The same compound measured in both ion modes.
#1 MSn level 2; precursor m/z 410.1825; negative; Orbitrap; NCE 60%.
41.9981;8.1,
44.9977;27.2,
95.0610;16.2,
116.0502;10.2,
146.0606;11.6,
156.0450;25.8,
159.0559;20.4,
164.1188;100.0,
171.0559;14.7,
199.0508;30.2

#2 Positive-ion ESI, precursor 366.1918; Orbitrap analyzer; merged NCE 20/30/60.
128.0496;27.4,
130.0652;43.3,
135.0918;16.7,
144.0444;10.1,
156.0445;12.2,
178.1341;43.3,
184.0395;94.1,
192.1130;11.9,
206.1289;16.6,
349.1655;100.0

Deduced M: 365.1843 from 410.1825 as [M+HCOO]-; 365.1845 from 366.1918 as [M+H]+.
Question: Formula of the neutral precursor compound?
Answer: C20H23N5O2
Question: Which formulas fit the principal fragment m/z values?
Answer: from the [M+H]+ precursor, 349.1655 C20H21N4O2+; 184.0395 C11H6NO2+; 178.1341 C10H16N3+; 130.0652 C9H8N+; 128.0496 C9H6N+
Question: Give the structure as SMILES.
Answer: Cc1cc(C2CCCN(C(=O)Cn3cc(C(N)=O)c4ccccc43)C2)n[nH]1
